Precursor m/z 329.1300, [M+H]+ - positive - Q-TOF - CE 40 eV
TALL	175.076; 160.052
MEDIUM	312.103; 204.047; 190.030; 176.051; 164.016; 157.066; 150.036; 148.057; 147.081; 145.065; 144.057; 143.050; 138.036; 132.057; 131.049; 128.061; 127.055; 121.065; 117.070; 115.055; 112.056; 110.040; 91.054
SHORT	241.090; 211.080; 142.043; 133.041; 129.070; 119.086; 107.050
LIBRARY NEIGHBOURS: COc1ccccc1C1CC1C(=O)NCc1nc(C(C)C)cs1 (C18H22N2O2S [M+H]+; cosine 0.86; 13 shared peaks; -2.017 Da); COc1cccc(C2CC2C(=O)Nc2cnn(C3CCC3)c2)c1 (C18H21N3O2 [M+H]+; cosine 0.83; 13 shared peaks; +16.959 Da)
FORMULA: C18H17FN2O3
PRECURSOR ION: C18H18FN2O3+
FRAGMENTS: 175.076 C11H11O2+; 147.081 C10H11O+; 138.036 C7H5FNO+
SMILES: COc1cccc(C2CC2C(=O)Nc2ccc(F)c(C(N)=O)c2)c1
